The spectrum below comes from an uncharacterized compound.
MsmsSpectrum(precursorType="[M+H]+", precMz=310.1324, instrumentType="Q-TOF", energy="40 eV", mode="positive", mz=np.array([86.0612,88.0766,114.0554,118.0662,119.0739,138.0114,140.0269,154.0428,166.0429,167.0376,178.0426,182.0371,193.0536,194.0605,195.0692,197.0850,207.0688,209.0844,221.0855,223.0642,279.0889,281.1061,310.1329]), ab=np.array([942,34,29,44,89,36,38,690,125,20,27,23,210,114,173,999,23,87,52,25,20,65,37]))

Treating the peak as [M+H]+ leaves a neutral of 310.1324 - 1.0073 = 309.1251 Da.
33 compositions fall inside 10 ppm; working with C15H20ClN3O2 (+2.3 ppm; RDBE 7).
Interpreting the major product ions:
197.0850 C10H14ClN2+, loss of C5H7NO2
195.0692 C10H12ClN2+, loss of C5H9NO2
193.0536 C10H10ClN2+, loss of C5H11NO2
154.0428 C8H9ClN+, loss of C7H12N2O2
86.0612 C4H8NO+, loss of C11H13ClN2O
Bond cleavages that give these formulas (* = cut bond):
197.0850 *N1CCN(c2ccccc2Cl)CC1
195.0692 *N1CCN(c2ccccc2Cl)CC1
193.0536 *N1CCN(c2ccccc2Cl)CC1
86.0612 *C1CNCCO1
Output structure O=C(C1CNCCO1)N1CCN(c2ccccc2Cl)CC1, formula C15H20ClN3O2.
